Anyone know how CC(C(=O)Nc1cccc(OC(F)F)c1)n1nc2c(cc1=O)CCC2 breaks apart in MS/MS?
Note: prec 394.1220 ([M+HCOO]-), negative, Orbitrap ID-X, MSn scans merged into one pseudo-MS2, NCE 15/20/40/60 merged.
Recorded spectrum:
strong (>30%): 348.1170
medium (5-30%): 163.0876 [C9H11N2O-] 120.0449 [C7H6NO-] 41.9980 [CNO-] 110.0606 [C6H8NO-] 44.9978 135.0319 [C7H5NO2-] 136.0397 [C7H6NO2-]
